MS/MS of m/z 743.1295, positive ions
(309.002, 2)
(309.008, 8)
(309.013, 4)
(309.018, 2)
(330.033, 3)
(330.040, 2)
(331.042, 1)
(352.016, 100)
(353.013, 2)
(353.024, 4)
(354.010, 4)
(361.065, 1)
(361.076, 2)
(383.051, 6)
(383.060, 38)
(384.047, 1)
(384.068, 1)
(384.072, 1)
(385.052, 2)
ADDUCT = [2M+Na]+
NEUTRAL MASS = 360.0692
FORMULA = C16H13FN4O3S
RDBE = 12
INSTRUMENT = Bruker timsTOF Pro 2
COLLISION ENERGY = 40 eV
CCS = 242.6
